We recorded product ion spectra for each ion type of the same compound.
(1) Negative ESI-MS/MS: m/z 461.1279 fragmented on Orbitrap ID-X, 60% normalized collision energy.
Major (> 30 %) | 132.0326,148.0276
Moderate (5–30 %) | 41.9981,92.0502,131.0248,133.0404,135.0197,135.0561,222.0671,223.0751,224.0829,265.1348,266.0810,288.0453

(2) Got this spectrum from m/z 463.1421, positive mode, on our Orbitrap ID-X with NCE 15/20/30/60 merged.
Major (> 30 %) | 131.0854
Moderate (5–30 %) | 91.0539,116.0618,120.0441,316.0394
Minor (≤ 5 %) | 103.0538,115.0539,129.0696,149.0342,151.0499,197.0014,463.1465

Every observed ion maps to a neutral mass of 462.1352 from 461.1279 as [M-H]-; 462.1348 from 463.1421 as [M+H]+.
1. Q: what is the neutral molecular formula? C24H22N4O4S
2. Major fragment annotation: from the [M-H]- precursor, 265.1348 C17H17N2O-, 135.0561 C7H7N2O-, 133.0404 C7H5N2O-, 132.0326 C7H4N2O-, 92.0502 C6H6N-
3. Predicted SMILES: O=C(NCc1ccc2c(c1)CCC2)c1ccc(NS(=O)(=O)c2ccc3[nH]c(=O)[nH]c3c2)cc1
